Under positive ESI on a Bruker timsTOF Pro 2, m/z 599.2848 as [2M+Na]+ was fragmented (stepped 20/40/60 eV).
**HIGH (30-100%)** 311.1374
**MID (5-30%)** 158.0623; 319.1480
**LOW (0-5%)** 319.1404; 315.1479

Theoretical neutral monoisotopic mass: 288.1474. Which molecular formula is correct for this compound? C16H20N2O3. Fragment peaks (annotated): 311.1374 C16H20N2NaO3+. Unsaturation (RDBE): 8. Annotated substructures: carboxylic acid; amide; benzene ring; indole. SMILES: CCCCC(NC(=O)c1cn(C)c2ccccc12)C(=O)O.
